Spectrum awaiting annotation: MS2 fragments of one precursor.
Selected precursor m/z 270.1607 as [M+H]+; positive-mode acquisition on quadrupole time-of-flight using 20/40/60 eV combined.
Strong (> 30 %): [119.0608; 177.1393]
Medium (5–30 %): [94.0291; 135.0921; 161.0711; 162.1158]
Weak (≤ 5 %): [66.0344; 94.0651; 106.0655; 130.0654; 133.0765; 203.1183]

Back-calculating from [M+H]+, 270.1607 - 1.0073 yields a neutral mass of 269.1534 Da.
Of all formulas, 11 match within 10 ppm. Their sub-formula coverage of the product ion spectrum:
C8H21ClFN7 +1.2 ppm, 56%
C13H20FN3O2 -2.0 ppm, 96%
C16H19N3O +2.3 ppm, 100%
C14H24NO2P -3.9 ppm, 12%
C9H16FN9 +8.0 ppm, 87%
The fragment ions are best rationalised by C16H19N3O (delta +2.3 ppm, RDBE 9).
Can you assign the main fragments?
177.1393 C11H17N2+, loss of C5H3NO
162.1158 C10H14N2+, loss of C6H6NO
135.0921 C8H11N2+, loss of C8H9NO
119.0608 C7H7N2+, loss of C9H13NO
94.0291 C5H4NO+, loss of C11H16N2
Annotation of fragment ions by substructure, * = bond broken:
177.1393 *N1CC(C)CN(C)c2ccccc21
94.0291 *C(=O)c1ccc[nH]1
Output: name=1,3-dimethyl-5-(1H-pyrrole-2-carbonyl)-2,3,4,5-tetrahydro-1H-1,5-benzodiazepine; formula=C16H19N3O; smiles=CC1CN(C)c2ccccc2N(C(=O)c2ccc[nH]2)C1
